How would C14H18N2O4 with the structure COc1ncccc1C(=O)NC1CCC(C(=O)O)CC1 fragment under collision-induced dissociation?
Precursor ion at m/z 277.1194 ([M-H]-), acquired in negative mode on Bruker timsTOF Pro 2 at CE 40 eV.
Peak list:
[277.117,10] C14H17N2O4-
[231.117,7]
[201.102,12] C12H13N2O-
[173.075,12]
[169.064,3]
[168.067,100] C8H10NO3-
[137.035,4] C6H5N2O2-
[125.060,4] C7H9O2-
[124.076,67] C7H10NO-
[108.044,4] C6H6NO-
[106.028,27] C6H4NO-
[94.029,34] C5H4NO-
[78.034,52] C5H4N-
Ion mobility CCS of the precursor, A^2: 177.9
